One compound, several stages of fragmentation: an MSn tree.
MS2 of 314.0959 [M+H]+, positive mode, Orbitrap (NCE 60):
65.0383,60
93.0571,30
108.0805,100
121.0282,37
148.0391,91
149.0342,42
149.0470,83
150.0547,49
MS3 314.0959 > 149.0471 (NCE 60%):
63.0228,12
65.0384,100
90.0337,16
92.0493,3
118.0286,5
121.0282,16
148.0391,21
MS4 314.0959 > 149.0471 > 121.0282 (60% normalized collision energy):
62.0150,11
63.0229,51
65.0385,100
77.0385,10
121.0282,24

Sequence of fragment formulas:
C16H16N3O2S+ -(C8H9N2S)-> C8H7NO2+ -(CH2N)-> C7H5O2+
Formula	C16H15N3O2S
Smiles	C1Oc2ccc(C=NNC(=S)Nc3cccc(C)c3)cc2O1
